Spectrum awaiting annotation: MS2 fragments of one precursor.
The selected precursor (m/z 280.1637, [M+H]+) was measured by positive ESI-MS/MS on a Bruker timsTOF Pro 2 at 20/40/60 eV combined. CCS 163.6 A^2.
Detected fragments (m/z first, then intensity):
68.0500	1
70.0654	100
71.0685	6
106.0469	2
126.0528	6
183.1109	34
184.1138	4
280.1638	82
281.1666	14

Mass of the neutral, [M+H]+ basis: 280.1637 - 1.0073 = 279.1564 Da
10 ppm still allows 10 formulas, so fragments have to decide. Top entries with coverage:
C12H20F3N3O +2.1 ppm, 88%
C10H17N9O +2.9 ppm, 85%
C8H22N7O2P -3.0 ppm, 82%
C9H22ClN7O -3.6 ppm, 81%
C9H21N5O5 +7.7 ppm, 86%
Fragments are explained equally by C12H20F3N3O and C9H21N5O5; identified formula C12H20F3N3O (+2.1 ppm, RDBE 3).
MS2 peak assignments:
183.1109 C7H14F3N2+, loss of C5H7NO
126.0528 C4H7F3N+, loss of C8H14N2O
70.0654 C4H8N+, loss of C8H13F3N2O; pyrrolinium (proline/pyrrolidine immonium)
The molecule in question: 2-methyl-4-(pyrrolidine-2-carbonyl)-1-(2,2,2-trifluoroethyl)piperazine (C12H20F3N3O), SMILES CC1CN(C(=O)C2CCCN2)CCN1CC(F)(F)F.
